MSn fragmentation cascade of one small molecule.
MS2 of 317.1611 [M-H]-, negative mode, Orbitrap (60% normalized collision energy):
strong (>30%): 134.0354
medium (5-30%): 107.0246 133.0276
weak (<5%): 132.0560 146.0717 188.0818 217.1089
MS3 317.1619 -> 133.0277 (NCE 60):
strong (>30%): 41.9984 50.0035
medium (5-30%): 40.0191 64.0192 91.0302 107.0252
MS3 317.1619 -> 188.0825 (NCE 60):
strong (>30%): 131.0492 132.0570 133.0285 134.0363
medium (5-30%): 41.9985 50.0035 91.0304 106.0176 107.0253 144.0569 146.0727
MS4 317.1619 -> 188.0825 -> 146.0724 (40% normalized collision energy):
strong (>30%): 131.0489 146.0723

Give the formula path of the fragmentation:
C16H21N4O3- -(C10H18NO2)-> C6H3N3O-
C16H21N4O3- -(C6H11NO2)-> C10H10N3O- -(C2H2O)-> C8H8N3-
1. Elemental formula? C16H22N4O3
2. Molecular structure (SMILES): CCCOCC(=O)N1CCC(n2c(=O)[nH]c3cccnc32)CC1
